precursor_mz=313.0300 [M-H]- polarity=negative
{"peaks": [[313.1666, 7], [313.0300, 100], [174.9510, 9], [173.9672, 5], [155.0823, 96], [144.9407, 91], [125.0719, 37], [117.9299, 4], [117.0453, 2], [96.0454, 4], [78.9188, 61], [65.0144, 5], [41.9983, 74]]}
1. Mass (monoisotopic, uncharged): 314.0378
2. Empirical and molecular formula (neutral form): C11H15BrN4O2
3. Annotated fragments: 173.9672 C4H5BrN3-; 155.0823 C7H11N2O2-; 144.9407 C3H2BrN2-; 125.0719 C6H9N2O-; 96.0454 C5H6NO-; 78.9188 Br-; 65.0144 C3HN2-; 41.9983 CNO-
4. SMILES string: O=C(NCc1[nH]ncc1Br)C12CNCC1COC2
5. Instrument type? Orbitrap ID-X, MSn scans merged into one pseudo-MS2
6. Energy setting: merged NCE 20/40/45/60
